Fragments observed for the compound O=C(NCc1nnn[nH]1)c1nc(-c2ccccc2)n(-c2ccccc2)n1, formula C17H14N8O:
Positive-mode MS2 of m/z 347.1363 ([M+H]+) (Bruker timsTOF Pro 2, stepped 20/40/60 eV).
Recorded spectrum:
m/e|norm. int.
77.040|7
117.046|17
247.099|4
248.083|100
266.094|7
277.109|37
319.131|3
347.137|9
Collision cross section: 187.7
